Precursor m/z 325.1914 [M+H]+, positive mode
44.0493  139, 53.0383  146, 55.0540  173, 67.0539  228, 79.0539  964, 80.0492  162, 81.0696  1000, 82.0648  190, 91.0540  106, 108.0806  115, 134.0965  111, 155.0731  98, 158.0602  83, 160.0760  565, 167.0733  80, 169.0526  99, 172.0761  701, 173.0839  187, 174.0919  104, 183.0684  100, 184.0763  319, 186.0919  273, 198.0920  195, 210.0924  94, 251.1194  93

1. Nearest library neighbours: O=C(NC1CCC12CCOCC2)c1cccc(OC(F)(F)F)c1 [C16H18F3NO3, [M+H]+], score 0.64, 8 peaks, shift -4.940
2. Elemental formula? C20H24N2O2
3. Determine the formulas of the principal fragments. 184.0763 C12H10NO+; 172.0761 C11H10NO+; 160.0760 C10H10NO+; 81.0696 C6H9+; 79.0539 C6H7+
4. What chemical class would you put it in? Alkaloids and derivatives > Cinchona alkaloids
5. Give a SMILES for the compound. O(C)c1ccc2nccc(C(O)C3CC4CCN3CC4C=C)c2c1
6. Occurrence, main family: Rubiaceae
7. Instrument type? Orbitrap ID-X
8. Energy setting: NCE 60%
